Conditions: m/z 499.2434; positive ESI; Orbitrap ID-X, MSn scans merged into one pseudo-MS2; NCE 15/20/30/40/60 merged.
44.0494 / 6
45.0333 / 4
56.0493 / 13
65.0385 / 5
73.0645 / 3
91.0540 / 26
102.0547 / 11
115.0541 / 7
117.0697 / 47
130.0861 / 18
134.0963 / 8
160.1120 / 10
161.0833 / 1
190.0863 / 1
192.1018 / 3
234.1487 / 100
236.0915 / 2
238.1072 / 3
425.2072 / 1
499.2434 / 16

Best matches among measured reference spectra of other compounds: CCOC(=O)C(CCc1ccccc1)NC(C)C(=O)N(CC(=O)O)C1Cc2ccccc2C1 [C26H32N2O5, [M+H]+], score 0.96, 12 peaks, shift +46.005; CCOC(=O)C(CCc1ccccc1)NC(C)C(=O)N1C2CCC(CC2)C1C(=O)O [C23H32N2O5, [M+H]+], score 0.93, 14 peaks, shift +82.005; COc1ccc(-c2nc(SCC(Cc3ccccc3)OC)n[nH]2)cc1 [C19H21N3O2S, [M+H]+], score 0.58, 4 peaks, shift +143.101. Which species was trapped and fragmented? [M+H]+. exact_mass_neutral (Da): 498.2366. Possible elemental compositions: C14H37Cl2FN10O4 (+0.2 ppm), C19H38N4O9S (+0.3 ppm), C27H34N2O7 (-1.0 ppm), C16H35F5N8S2 (+3.0 ppm), C23H35F5N2O2S (+4.4 ppm); 121 CHNOPSFCl formulas within 5 ppm. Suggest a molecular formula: C27H34N2O7. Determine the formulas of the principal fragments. 234.1487 C14H20NO2+, 117.0697 C9H9+, 91.0540 C7H7+. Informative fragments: 91.0540 = benzyl/tropylium. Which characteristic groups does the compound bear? carboxylic acid, ester, amide, methoxy, secondary amine, benzene ring. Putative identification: Moexipril. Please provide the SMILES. CCOC(=O)C(CCc1ccccc1)NC(C)C(=O)N1Cc2cc(OC)c(OC)cc2CC1C(=O)O.
